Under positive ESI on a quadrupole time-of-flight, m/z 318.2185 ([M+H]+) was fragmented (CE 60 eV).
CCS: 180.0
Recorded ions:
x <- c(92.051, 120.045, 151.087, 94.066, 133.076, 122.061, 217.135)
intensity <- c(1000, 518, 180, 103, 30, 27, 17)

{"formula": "C18H27N3O2", "groups": "amide, methoxy, tertiary amine, pyridine, pyrrolidine", "smiles": "C1CCC(N2CCC(OC)C2)C1N(C)C(=O)c1cncc(C)c1"}
